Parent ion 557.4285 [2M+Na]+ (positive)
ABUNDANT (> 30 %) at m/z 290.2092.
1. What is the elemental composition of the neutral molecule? C16H29NO2
2. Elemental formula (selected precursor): C32H58N2NaO4+
3. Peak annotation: 290.2092 C16H29NNaO2+
4. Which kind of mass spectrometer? Bruker timsTOF Pro 2
5. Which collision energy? 40 eV
6. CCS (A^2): 255.7
